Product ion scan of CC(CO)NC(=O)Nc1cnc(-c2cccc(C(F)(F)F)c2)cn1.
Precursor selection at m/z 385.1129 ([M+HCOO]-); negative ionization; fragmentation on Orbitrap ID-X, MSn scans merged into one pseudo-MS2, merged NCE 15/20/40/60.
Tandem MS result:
major (above 30% of base peak)	238.0594 [C11H7F3N3-]; 339.1069 [C15H14F3N4O2-]
moderate (5-30%)	184.0378; 190.0347; 211.0486
minor (below 5%)	144.0255; 151.0301 [C10H3N2-]; 191.0425
